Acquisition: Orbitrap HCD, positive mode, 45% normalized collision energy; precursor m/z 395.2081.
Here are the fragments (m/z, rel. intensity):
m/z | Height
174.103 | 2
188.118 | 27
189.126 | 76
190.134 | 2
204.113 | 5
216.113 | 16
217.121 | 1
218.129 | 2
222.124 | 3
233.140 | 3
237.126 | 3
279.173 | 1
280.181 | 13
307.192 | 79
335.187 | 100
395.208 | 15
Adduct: [M+H]+
Neutral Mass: 394.2005
Precursor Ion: C22H27N4O3+
Formula: C22H26N4O3
Smiles: COC(=O)C(Cc1ccccc1)NC(=O)c1cc(C(C)C)nc2c1c(C)nn2C
Name: EiM08-20278
